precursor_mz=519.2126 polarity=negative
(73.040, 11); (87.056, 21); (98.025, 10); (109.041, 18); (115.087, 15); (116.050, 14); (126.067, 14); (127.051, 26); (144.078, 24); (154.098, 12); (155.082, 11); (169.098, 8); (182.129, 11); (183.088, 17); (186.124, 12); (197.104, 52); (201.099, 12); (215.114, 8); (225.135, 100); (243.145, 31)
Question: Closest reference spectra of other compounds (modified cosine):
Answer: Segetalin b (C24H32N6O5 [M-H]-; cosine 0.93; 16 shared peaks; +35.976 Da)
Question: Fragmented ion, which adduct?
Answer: [M+Cl]-
Question: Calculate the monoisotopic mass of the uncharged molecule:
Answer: 484.2434
Question: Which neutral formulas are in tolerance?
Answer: C20H37FN2O10 (-0.1 ppm), C16H33F5N6O5 (-0.1 ppm), C24H32N6O5 (-0.5 ppm), C16H36N8O7S (+0.9 ppm), C19H36Cl2F2N8 (+4.9 ppm); 94 CHNOPSFCl formulas within 5 ppm
Question: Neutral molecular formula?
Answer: C24H32N6O5
Question: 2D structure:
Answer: CC1NC(=O)CNC(=O)C(C(C)C)NC(=O)C(C)NC(=O)C(Cc2c[nH]c3ccccc23)NC1=O
Question: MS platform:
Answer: Orbitrap ID-X
Question: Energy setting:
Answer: NCE 60%
